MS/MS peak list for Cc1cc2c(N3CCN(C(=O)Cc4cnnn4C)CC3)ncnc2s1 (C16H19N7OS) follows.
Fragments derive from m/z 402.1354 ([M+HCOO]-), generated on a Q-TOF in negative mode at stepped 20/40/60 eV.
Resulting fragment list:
- 356.1299 1.00 (C16H18N7OS-)
- 233.0873 0.59 (C11H13N4S-)
- 190.0441 0.03 (C9H8N3S-)
- 164.0289 0.16 (C7H6N3S-)
- 122.0357 0.23 (C5H4N3O-)
- 96.0572 0.02 (C4H6N3-)
CCS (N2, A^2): 195.0
